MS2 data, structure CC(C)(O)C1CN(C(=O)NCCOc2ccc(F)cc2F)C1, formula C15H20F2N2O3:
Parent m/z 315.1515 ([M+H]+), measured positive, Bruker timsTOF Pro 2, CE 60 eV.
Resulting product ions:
[{69.070, 224}, {71.049, 149}, {77.039, 559}, {79.054, 853}, {80.049, 257}, {81.058, 301}, {81.070, 612}, {82.066, 555}, {98.097, 373}, {99.056, 1000}, {101.020, 378}, {109.045, 361}, {110.060, 227}, {127.036, 358}, {129.014, 278}, {137.039, 176}]
